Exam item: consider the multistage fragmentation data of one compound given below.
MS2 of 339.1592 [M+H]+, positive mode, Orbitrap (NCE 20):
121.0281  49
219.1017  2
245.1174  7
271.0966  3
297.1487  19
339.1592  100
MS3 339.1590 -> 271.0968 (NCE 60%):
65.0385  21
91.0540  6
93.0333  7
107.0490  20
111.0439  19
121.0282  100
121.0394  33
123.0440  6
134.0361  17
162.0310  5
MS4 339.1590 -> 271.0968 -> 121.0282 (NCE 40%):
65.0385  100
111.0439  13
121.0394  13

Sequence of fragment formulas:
C21H23O4+ -(C5H8)-> C16H15O4+ -(C9H10O2)-> C7H5O2+
1. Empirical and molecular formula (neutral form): C21H22O4
2. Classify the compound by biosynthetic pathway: Shikimates and Phenylpropanoids > Flavonoids > Chalcones
3. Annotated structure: CC(=C)C(C)c1cc(C=CC(=O)c2ccc(O)cc2)c(OC)cc1O
4. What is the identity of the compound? Licochalcone E
